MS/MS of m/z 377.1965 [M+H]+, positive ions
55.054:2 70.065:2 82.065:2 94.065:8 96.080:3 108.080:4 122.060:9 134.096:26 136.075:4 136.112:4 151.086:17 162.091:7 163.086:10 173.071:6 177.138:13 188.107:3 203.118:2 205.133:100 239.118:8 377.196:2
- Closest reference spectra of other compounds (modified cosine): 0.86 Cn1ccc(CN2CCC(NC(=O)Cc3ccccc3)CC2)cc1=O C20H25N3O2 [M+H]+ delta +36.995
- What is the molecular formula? C22H24N4O2
- Structural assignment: Cn1ccc(CN2CCC(n3nc(-c4ccccc4)ccc3=O)CC2)cc1=O
- Instrument: Orbitrap ID-X
- Which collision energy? NCE 45
